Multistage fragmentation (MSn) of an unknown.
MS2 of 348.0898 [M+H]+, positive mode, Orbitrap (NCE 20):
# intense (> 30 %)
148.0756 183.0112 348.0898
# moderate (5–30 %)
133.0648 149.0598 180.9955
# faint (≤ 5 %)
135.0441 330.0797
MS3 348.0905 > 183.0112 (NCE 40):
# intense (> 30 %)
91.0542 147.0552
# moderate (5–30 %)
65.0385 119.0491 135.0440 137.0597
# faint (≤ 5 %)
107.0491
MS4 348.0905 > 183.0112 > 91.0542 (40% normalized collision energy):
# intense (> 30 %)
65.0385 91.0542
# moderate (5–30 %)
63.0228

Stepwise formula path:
C17H18NO5S+ -(C9H11NO2)-> C8H7O3S+ -(CO3S)-> C7H7+
- Candidate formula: C17H17NO5S
- Identify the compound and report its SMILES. C(Cc1cccc(C(=O)O)c1)NS(=O)(=O)c1ccc2c(c1)CCO2
